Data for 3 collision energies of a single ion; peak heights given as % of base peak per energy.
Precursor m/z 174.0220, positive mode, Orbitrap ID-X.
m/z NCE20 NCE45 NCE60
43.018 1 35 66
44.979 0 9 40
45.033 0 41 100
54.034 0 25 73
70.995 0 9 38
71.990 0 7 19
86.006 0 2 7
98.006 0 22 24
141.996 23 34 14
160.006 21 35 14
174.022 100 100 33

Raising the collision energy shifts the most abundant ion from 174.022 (C6H8NO3S+) to 45.033 (C2H5O+).
Selected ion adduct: [M+H]+
Fragment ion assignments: 160.006 C5H6NO3S+, 141.996 C5H4NO2S+, 98.006 C4H4NS+, 45.033 C2H5O+, 43.018 C2H3O+
Formula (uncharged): C6H7NO3S
Any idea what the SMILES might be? COCc1nc(C(=O)O)cs1
